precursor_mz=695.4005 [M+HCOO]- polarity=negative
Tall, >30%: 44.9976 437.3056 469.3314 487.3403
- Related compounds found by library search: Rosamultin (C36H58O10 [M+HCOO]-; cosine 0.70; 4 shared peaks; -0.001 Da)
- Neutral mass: 650.4030
- what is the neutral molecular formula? C36H58O10
- MS2 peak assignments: 469.3314 C30H45O4-; 437.3056 C29H41O3-; 44.9976 CHO2-
- Compound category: Lipids and lipid-like molecules > Prenol lipids > Terpene glycosides
- NP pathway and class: Terpenoids / Triterpenoids
- Molecule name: Pedunculoside
- Putative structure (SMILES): CC1CCC2(C(=O)OC3OC(CO)C(O)C(O)C3O)CCC3(C)C(=CCC4C5(C)CCC(O)C(C)(CO)C5CCC43C)C2C1(C)O
- Which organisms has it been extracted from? Ilex rotunda, Rubus ellipticus, Rubus crataegifolius, among others
- MS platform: Orbitrap ID-X
- Energy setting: NCE 60%
